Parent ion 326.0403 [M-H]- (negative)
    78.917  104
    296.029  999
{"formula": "C14H18BrNO3", "fragments": "296.029 C13H15BrNO2-, 78.917 Br-", "groups": "amide, alcohol, benzene ring, aryl bromide", "smiles": "CC(CO)(NC(=O)C1CC(O)C1)c1cccc(Br)c1", "instrument": "Bruker timsTOF Pro 2", "collision_energy": "20 eV", "ccs": "169.0"}
